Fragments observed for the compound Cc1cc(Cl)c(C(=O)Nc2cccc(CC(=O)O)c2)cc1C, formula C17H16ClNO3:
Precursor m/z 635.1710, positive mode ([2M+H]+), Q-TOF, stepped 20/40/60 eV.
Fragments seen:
{132.045, 11} <C8H6NO+>
{167.027, 8} <C9H8ClO+>
{236.107, 31} <C16H14NO+>
{272.085, 82} <C16H15ClNO+>
{300.078, 2} <C17H15ClNO2+>
{318.090, 100} <C17H17ClNO3+>
CCS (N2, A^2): 239.2
